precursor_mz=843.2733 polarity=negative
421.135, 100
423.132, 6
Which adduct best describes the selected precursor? [2M-H]-. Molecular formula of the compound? C22H22N4O3S. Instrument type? Bruker timsTOF Pro 2. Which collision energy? 40 eV. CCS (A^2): 291.5.
